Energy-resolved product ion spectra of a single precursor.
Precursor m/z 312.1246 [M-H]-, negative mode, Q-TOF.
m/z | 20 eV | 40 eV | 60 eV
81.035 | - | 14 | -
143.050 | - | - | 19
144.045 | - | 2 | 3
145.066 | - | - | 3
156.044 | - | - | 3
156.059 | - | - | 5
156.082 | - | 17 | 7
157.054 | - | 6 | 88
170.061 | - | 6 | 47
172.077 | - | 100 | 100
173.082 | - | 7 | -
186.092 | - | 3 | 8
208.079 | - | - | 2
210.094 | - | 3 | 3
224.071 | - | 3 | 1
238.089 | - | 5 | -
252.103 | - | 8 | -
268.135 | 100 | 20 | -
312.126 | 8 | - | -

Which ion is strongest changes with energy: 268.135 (C17H18NO2-) at the low end, 172.077 (C11H10NO-) at the high end.
Formula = C18H19NO4
Smiles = COc1ccc2c(c1)C1(CC1)CN(Cc1ccc(C(=O)O)o1)C2
